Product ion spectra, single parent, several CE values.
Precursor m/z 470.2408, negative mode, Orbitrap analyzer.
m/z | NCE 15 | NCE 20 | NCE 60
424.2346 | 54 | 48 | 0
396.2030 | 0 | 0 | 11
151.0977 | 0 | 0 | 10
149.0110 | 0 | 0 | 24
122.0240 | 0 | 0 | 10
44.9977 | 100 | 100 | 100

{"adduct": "[M+HCOO]-", "fragments": "424.2346 C23H30N5O3-; 396.2030 C21H26N5O3-", "formula": "C23H31N5O3", "smiles": "n1cnc(N2CCC(CCC(=O)Nc3ccc4c(c3)OCCO4)CC2)cc1NCCC"}
